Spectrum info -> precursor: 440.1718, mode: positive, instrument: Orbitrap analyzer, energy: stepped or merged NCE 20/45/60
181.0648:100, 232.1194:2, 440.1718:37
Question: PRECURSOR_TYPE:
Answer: [M+H]+
Question: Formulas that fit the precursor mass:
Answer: C25H21N5O3 (+0.2 ppm), C18H26F4N3O3P (-0.6 ppm), C17H25N7O5S (+1.7 ppm), C19H27Cl2N7O (-2.0 ppm), C15H28F3NO10 (-4.6 ppm); 88 CHNOPSFCl formulas within 5 ppm
Question: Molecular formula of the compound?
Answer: C25H21N5O3
Question: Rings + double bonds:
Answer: 18
Question: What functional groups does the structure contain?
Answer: amide; benzene ring; pyrazole; pyrimidine
Question: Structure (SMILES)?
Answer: Cc1cc(NC(=O)C2c3ccccc3Oc3ccccc32)n(-c2nc(=O)c3c([nH]2)CCC3)n1
